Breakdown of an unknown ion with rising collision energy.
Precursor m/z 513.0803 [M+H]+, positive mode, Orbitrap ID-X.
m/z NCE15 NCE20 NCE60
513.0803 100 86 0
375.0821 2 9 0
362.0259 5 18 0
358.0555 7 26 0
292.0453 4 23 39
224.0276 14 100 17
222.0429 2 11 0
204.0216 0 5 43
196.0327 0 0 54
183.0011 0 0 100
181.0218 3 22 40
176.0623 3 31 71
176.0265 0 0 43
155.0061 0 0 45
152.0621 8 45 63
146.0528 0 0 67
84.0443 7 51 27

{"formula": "C24H16Cl2F2N6O", "smiles": "CC1=C(C(=O)Nc2cc3cn[nH]c3cc2F)C(c2ccc(Cl)cc2F)N=C(c2ccnc(Cl)c2)N1"}
